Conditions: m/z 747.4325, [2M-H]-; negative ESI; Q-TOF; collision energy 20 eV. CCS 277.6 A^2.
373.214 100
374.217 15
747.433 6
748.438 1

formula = C21H30N2O4
fragments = 373.214 C21H29N2O4-
